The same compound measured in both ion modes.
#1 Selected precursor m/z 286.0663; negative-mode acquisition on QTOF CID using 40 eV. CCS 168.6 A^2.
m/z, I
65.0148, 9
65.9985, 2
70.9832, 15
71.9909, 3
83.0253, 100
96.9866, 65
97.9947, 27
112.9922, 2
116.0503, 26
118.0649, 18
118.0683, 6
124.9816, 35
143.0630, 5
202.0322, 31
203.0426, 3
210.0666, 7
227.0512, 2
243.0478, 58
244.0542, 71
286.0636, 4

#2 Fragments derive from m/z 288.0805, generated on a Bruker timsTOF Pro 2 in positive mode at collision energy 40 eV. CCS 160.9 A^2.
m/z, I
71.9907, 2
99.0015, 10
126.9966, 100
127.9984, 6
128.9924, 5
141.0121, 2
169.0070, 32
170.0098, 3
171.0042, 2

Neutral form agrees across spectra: 287.0736 from 286.0663 as [M-H]-; 287.0732 from 288.0805 as [M+H]+.
- What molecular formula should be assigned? C14H13N3O2S
- Fragment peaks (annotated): from the [M+H]+ precursor, 169.0070 C6H5N2O2S+, 126.9966 C4H3N2OS+, 99.0015 C3H3N2S+
- Proposed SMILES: c1(C(=O)N2CCc3ccccc32)csc(NC(C)=O)n1
